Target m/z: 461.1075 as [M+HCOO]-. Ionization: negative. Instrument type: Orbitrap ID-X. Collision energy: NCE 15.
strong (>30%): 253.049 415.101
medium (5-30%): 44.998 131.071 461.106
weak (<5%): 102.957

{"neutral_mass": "416.1107", "candidate_formulas": "C16H21ClN4O7 (-1.4 ppm), C14H25O12P (+2.2 ppm), C21H20O9 (-3.4 ppm); 113 CHNOPSFCl formulas within 5 ppm", "formula": "C21H20O9", "precursor_ion": "C22H21O11-", "name": "Daidzin", "smiles": "O=c1c(-c2ccc(O)cc2)coc2cc(OC3OC(CO)C(O)C(O)C3O)ccc12", "main_family": "Fabaceae"}
